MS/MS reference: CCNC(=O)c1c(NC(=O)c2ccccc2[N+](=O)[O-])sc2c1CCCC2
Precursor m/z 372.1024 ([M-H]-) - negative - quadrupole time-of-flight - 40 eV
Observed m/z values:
m=92.0261;h=27
m=122.0250;h=6
m=150.0016;h=7
m=176.0415;h=75
m=178.0332;h=16
m=205.0804;h=18
m=221.0395;h=61
m=249.0702;h=100
CCS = 188.6
